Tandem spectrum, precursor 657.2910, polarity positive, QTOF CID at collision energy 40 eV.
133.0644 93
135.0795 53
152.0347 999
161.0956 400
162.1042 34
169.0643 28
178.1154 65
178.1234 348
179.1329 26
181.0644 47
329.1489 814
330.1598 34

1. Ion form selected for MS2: [2M+H]+
2. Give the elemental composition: C18H20N2O4
3. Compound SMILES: CCOc1ccc(C2CC2NC(=O)c2c[nH]c(=O)cc2OC)cc1
4. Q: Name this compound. N-[(1R,2S)-2-(4-ethoxyphenyl)cyclopropyl]-4-methoxy-6-oxo-1,6-dihydropyridine-3-carboxamide
